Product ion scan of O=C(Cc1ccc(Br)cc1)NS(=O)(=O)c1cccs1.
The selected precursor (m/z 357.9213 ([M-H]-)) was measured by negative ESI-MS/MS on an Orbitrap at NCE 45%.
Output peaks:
- big peaks: 78.918 / 161.968
- mid-size peaks: 41.998 / 77.965 / 82.996
- small peaks: 146.957 / 168.965 / 187.948 / 357.921
